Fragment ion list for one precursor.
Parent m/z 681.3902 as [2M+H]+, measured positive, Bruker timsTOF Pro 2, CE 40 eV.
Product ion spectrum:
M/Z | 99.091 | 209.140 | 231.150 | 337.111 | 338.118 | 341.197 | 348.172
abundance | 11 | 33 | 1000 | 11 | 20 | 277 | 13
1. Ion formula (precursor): C38H49N8O4+
2. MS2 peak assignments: 341.197 C19H25N4O2+, 231.150 C14H19N2O+, 209.140 C10H17N4O+
3. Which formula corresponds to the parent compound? C19H24N4O2
4. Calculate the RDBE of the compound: 10
5. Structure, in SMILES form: Cc1ccccc1CC(=O)N1CCN(Cc2nc(C3CC3)no2)CC1
